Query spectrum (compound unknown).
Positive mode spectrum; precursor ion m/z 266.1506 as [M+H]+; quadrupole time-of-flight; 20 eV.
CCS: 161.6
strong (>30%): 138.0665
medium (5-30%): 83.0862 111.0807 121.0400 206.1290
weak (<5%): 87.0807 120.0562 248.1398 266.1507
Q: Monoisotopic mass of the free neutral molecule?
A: 265.1426
Q: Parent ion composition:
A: C13H20N3O3+
Q: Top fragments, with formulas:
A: 206.1290 C11H16N3O+, 138.0665 C6H8N3O+, 121.0400 C6H5N2O+, 111.0807 C7H11O+, 83.0862 C6H11+
Q: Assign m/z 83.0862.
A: C6H11+
Q: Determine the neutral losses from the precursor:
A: C2H4O2 (acetic acid) to 206.1290
Q: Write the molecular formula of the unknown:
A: C13H19N3O3
Q: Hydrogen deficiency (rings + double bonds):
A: 6
Q: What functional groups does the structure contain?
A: carboxylic acid; amide
Q: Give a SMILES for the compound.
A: CCC(CC)(CC(=O)O)NC(=O)c1ccc(C)nn1
